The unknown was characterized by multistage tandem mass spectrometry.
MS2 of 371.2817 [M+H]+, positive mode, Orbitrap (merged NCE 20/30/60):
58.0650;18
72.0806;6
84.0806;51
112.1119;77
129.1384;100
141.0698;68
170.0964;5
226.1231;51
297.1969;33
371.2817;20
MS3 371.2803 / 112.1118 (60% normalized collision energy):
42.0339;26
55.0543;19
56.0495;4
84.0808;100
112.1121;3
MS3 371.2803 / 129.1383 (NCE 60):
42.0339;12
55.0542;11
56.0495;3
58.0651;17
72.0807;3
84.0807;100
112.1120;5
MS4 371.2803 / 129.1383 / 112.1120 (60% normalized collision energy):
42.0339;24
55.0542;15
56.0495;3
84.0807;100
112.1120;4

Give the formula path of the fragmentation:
C22H35N4O+, minus C15H21N3O gives C7H14N+
C22H35N4O+, minus C15H18N2O gives C7H17N2+, minus H3N gives C7H14N+
formula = C22H34N4O
class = Benzenoids / Naphthalenes
smiles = NCCCNCCCCNCCCNC(=O)Cc1cccc2ccccc12
name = Naspm
